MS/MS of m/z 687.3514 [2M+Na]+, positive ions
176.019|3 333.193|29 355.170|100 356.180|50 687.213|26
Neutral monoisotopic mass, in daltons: 332.1824
Formula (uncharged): C15H23F3N4O
Which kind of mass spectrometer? Bruker timsTOF Pro 2
Collision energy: 20/40/60 eV combined
Collision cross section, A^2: 236.8
